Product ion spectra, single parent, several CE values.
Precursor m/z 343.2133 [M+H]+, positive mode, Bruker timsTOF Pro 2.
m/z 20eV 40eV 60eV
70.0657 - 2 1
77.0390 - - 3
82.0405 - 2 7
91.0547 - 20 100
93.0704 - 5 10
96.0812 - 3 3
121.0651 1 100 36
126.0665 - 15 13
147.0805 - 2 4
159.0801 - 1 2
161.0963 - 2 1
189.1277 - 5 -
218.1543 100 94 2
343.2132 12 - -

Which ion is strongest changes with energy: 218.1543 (C14H20NO+) at the low end, 91.0547 (C7H7+) at the high end.
Question: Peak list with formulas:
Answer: 218.1543 C14H20NO+, 126.0665 C5H8N3O+, 121.0651 C8H9O+, 93.0704 C7H9+, 91.0547 C7H7+
Question: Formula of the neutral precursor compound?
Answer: C19H26N4O2
Question: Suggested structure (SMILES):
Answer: CC1CCC(c2ccccc2OC)N(Cc2nnc3n2CCOC3)C1
